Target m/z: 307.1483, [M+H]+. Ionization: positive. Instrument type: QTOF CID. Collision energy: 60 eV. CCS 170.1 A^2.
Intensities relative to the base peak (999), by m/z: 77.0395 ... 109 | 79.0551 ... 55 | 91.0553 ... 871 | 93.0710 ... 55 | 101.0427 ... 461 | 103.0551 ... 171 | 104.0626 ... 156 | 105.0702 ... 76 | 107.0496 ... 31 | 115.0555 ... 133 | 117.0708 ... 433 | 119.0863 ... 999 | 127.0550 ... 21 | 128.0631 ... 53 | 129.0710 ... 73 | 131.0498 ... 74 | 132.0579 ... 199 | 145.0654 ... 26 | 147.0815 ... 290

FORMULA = C16H22N2O2S
SMILES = Cc1cccc2c1OCCC2NC(=O)NCC1CCCS1
